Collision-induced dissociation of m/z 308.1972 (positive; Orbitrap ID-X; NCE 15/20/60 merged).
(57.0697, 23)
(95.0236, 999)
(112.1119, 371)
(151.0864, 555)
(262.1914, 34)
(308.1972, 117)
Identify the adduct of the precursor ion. [M+H]+
Which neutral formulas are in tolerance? C16H25N3O3 (+1.1 ppm), C9H25N9OS (-1.2 ppm), C14H27F2N3S (+1.8 ppm), C13H26FN3O4 (-2.6 ppm), C15H30ClNO3 (-4.9 ppm); 8 CHNOPSFCl formulas within 5 ppm
Write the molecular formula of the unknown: C16H25N3O3
Structure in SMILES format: CC(C)(C)n1cc(C(=O)NC2(C(=O)O)CCCCCC2)cn1
